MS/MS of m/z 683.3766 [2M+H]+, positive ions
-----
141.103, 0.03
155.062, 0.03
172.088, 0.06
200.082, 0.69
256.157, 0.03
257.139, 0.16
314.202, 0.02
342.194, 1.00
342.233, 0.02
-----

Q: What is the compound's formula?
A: C18H23N5O2
Q: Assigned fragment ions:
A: 342.194 C18H24N5O2+, 257.139 C14H17N4O+, 200.082 C11H10N3O+, 172.088 C10H10N3+, 155.062 C10H7N2+
Q: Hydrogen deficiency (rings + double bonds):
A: 10
Q: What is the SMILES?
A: CN1CCN(C(=O)c2cccc(Nc3cnn(C)c3)c2)C(C)(C)C1=O
Q: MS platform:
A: Bruker timsTOF Pro 2
Q: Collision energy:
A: 20/40/60 eV combined
Q: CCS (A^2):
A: 264.2
